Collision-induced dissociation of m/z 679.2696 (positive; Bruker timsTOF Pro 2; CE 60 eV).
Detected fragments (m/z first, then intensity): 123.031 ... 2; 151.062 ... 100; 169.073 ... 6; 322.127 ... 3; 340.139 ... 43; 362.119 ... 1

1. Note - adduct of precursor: [2M+H]+
2. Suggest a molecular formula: C15H16F3N5O
3. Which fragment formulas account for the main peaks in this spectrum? 340.139 C15H17F3N5O+
4. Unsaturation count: 9
5. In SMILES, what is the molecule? O=C(NC(Cc1ccccc1)C(F)(F)F)c1nc2n(n1)CCCN2
